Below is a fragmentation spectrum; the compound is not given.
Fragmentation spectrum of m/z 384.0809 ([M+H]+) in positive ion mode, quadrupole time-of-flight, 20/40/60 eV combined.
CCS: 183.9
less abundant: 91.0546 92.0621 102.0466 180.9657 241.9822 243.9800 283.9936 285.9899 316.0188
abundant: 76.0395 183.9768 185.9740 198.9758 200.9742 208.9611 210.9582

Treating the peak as [M+H]+ leaves a neutral of 384.0809 - 1.0073 = 383.0736 Da.
Allowing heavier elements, C17H22BrNO4 fits at +1.1 ppm (RDBE 7).
Subformula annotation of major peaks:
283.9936 C11H11BrNO3+, loss of C6H12O
208.9611 C9H6BrO+, loss of C8H17NO3
198.9758 C8H8BrO+, loss of C9H15NO3
183.9768 C7H7BrN+, loss of C10H16O4
76.0395 C2H6NO2+, loss of C15H17BrO2
Product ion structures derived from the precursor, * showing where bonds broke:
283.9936 *C(=O)NC(CC(=O)OC)c1cccc(Br)c1
208.9611 *C(=O)CC(*)c1cccc(Br)c1
183.9768 *NC(*)c1cccc(Br)c1
76.0395 *NC(=O)CO*
This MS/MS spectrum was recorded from O(C)C(=O)CC(NC(=O)COC1CCCC1)c1cccc(Br)c1, which has the formula C17H22BrNO4.
